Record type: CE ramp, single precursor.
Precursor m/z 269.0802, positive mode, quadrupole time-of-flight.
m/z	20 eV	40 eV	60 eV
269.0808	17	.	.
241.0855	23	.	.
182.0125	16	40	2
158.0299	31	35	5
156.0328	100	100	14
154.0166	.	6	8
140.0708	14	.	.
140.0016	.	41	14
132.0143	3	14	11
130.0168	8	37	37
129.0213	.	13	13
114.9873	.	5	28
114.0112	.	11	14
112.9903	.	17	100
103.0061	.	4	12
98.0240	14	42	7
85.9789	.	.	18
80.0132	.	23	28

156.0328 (C6H7ClN3+) dominates at low energy and 112.9903 (C4H2ClN2+) at high energy.
1. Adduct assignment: [M+H]+
2. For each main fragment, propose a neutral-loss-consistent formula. 241.0855 C10H14ClN4O+, 182.0125 C7H5ClN3O+, 156.0328 C6H7ClN3+, 140.0708 C7H10NO2+, 140.0016 C5H3ClN3+, 130.0168 C4H5ClN3+, 112.9903 C4H2ClN2+, 98.0240 C4H4NO2+
3. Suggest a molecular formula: C11H13ClN4O2
4. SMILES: CC(C)N1C(=O)CC(Nc2ncc(Cl)cn2)C1=O
